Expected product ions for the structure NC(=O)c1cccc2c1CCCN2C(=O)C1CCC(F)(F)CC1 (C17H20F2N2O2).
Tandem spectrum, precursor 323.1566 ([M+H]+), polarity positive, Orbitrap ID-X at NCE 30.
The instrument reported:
peak,mz,int,annotation
1,303.150,100,C17H20FN2O2+
2,177.102,13,C10H13N2O+
3,134.096,12,C9H12N+
4,99.060,6,C6H8F+
5,260.144,6,C16H19FNO+
6,231.113,5,C13H15N2O2+
7,203.081,4,C11H11N2O2+
8,160.075,4,C10H10NO+
